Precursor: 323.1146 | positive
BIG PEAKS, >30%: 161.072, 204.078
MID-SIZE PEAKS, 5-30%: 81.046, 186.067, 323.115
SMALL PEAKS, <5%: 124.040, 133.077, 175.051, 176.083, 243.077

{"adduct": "[M+H]+", "formula": "C17H14N4O3", "groups": "amide, nitrile, benzene ring, furan, pyrazole", "smiles": "N#Cc1cccc(OCc2ccoc2C(=O)NCc2cc[nH]n2)c1", "name": "3-[(3-cyanophenoxy)methyl]-N-[(1H-pyrazol-3-yl)methyl]furan-2-carboxamide", "instrument": "Bruker timsTOF Pro 2", "collision_energy": "20 eV", "ccs": "168.2"}
